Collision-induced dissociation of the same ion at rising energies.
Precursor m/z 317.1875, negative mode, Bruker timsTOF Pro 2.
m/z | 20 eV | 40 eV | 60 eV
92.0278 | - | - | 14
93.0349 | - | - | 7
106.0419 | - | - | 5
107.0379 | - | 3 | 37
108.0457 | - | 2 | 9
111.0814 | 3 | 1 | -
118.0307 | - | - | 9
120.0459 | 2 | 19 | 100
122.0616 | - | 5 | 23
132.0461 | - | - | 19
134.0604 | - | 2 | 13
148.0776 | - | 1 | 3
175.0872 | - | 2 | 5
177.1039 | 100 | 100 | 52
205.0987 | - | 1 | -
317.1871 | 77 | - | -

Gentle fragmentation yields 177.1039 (C10H13N2O-) as the main ion, while stronger fragmentation makes 120.0459 (C7H6NO-) the main ion.
ADDUCT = [M-H]-
FRAGMENTS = 177.1039 C10H13N2O-, 134.0604 C8H8NO-, 132.0461 C8H6NO-, 122.0616 C7H8NO-, 120.0459 C7H6NO-, 107.0379 C6H5NO-, 92.0278 C6H4O-
FORMULA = C18H26N2O3
SMILES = c1cc(O)cc(N2CCN(C(=O)C(O)C3CCCCC3)CC2)c1
